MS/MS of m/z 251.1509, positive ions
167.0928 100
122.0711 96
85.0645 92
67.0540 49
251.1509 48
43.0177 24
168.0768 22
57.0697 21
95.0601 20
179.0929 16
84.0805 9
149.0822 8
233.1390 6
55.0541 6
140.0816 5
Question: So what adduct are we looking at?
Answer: [M+H]+
Question: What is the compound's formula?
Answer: C12H18N4O2
Question: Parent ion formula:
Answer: C12H19N4O2+
Question: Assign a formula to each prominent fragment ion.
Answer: 179.0929 C8H11N4O+, 167.0928 C7H11N4O+, 122.0711 C6H8N3+, 95.0601 C5H7N2+, 85.0645 C5H9O+, 67.0540 C5H7+, 57.0697 C4H9+, 43.0177 C2H3O+
Question: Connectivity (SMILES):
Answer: CNc1nc(C)cc(C(=O)NCC2CCCO2)n1
Question: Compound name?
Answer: 6-methyl-2-(methylamino)-N-[(oxolan-2-yl)methyl]pyrimidine-4-carboxamide
Question: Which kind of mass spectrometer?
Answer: Orbitrap ID-X
Question: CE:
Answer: NCE 30%
